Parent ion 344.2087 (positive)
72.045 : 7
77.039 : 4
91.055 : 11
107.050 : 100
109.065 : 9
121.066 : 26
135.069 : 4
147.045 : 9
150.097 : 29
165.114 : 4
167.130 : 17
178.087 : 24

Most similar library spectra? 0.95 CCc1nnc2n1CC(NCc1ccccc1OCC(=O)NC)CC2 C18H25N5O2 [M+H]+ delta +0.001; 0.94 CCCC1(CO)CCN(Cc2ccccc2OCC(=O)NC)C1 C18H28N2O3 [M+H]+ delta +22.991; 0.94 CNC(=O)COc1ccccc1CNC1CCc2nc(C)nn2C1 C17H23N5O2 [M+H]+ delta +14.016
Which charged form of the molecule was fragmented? [M+H]+
Exact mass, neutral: 343.2008
MolecularFormula: C18H25N5O2
Parent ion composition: C18H26N5O2+
Which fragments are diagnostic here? 91.055 = benzyl/tropylium, 77.039 = phenyl
Structural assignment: CCc1nc2n(n1)CC(NCc1ccccc1OCC(=O)NC)CC2
Instrument: Bruker timsTOF Pro 2
Energy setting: 40 eV
CCS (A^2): 178.2
